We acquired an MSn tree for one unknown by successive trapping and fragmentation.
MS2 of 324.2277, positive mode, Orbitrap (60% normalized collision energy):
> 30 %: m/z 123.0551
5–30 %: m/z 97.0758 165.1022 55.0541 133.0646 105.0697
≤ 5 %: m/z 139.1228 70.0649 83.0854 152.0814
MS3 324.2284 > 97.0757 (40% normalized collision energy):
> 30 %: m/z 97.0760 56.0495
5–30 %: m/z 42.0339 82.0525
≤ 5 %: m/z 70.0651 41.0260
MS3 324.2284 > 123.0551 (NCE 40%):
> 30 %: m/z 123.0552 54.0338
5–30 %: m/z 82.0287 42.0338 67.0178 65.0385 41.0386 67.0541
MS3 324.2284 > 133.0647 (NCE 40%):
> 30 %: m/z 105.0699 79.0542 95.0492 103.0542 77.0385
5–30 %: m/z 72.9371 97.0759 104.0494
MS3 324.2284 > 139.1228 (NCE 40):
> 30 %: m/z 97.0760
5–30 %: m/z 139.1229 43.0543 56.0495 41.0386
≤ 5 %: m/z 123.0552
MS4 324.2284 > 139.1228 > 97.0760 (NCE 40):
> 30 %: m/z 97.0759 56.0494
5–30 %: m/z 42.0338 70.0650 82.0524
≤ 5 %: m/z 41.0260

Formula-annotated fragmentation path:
C17H30N3O3+ -(C12H21NO3)-> C5H9N2+
C17H30N3O3+ -(C11H23NO2)-> C6H7N2O+
C17H30N3O3+ -(C9H15NO3)-> C8H15N2+ -(C3H6)-> C5H9N2+
adduct: [M+H]+
formula: C17H29N3O3
smiles: CCCn1nc(C)c(C(=O)NCC(CC)(CC)C(=O)OC)c1C
